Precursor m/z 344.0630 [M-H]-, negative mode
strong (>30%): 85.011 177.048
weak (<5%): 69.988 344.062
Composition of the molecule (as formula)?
C17H16ClN3OS
Canonical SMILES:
CCc1nc(-n2cccc2)sc1C(=O)NCc1ccccc1Cl
MS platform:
Orbitrap ID-X
Which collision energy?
stepped or merged NCE 20/30/60
